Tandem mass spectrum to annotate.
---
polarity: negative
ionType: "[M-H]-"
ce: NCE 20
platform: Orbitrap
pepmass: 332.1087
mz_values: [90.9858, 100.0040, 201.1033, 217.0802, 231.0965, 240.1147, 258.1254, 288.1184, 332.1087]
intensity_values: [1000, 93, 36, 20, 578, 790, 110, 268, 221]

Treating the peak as [M-H]- leaves a neutral of 332.1087 + 1.0073 = 333.1160 Da.
Mass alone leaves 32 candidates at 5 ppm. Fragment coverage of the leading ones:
C13H20FN3O4S +0.4 ppm, 100%
C9H25ClN5O2PS +1.4 ppm, 97%
C8H21ClFN7O2S +2.9 ppm, 97%
C10H21F2N3O5S -3.1 ppm, 65%
C16H19N3O3S +3.8 ppm, 100%
Tie-break: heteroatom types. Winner C16H19N3O3S (+3.8 ppm, RDBE 9); runner-up C13H20FN3O4S needs more element kinds.
Subformula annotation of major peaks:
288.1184 C15H18N3OS-, loss of carbon dioxide (CO2)
231.0965 C13H15N2S-, loss of C3H3NO3
100.0040 C3H2NO3-, loss of C13H16N2S
The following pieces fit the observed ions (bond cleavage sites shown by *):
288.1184 *CNC(=O)CSc1nc2c(cc1C#N)CC(CC)CC2
231.0965 *CSc1nc2c(cc1C#N)CC(CC)CC2
100.0040 *C(=O)NCC(=O)O
On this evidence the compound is ({[(3-cyano-6-ethyl-5,6,7,8-tetrahydro-2-quinolinyl)sulfanyl]acetyl}amino)acetic acid (C16H19N3O3S), SMILES CCC1CCc2nc(SCC(=O)NCC(=O)O)c(C#N)cc2C1.
